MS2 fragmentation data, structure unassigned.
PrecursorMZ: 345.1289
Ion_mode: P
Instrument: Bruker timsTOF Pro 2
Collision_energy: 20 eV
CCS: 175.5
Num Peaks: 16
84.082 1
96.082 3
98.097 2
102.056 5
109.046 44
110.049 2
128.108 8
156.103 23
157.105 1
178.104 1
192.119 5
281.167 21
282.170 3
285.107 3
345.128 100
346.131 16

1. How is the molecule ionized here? [M+H]+
2. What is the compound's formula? C15H21FN2O4S
3. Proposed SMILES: C1CC(NS(=O)(=O)Cc2cccc(F)c2)CCN1C(=O)COC
